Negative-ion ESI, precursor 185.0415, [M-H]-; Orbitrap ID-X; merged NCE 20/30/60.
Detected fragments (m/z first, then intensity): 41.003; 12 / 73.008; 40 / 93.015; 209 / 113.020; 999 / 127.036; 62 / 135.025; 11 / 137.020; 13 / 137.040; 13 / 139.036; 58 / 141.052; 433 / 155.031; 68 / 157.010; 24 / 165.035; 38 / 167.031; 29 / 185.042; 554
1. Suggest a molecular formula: C9H8F2O2
2. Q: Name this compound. 3,4-Difluorohydrocinnamic acid
3. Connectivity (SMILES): O=C(O)CCc1ccc(F)c(F)c1
